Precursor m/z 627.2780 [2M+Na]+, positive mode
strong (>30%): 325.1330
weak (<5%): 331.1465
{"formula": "C17H19FN2O2", "precursor_ion": "C34H38F2N4NaO4+", "instrument": "Bruker timsTOF Pro 2", "collision_energy": "20 eV", "ccs": "251.6"}
